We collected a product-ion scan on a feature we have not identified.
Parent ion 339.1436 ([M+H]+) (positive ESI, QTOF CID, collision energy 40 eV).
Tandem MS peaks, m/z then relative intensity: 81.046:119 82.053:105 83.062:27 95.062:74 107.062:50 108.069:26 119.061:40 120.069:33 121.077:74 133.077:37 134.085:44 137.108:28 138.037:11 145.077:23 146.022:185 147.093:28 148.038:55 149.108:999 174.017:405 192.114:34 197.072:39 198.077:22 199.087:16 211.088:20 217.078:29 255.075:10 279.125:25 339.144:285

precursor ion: C16H18F3N4O+
fragments: 192.114 C10H14N3O+; 174.017 C7H3F3NO+; 148.038 C6H5F3N+; 146.022 C6H3F3N+; 82.053 C4H6N2+
formula: C16H17F3N4O
groups: amide; pyridine; piperidine; imidazole; trifluoromethyl
smiles: C1CN(C(=O)c2ccncc2C(F)(F)F)CCC1Cc1ncc[nH]1
